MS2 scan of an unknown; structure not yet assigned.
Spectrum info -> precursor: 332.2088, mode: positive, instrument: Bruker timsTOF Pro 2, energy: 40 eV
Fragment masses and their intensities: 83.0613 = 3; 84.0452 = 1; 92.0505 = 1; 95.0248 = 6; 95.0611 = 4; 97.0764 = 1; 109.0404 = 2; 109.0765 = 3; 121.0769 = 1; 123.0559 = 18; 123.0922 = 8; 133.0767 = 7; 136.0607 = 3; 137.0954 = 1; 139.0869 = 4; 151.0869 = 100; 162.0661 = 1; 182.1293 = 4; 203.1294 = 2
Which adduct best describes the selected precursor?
[M+H]+
What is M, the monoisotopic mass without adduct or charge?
331.2008
Molecular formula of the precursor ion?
C17H26N5O2+
Peak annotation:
151.0869 C8H11N2O+, 123.0922 C7H11N2+, 123.0559 C6H7N2O+
Annotation, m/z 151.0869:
C8H11N2O+
Loss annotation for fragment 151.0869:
C9H15N3O
Empirical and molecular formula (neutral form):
C17H25N5O2
What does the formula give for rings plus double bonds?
8
Substructure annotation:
amide; morpholine; pyrazole
Identify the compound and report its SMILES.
CCn1cc(C2CN(C(=O)c3c(C)n[nH]c3C(C)C)CCO2)cn1
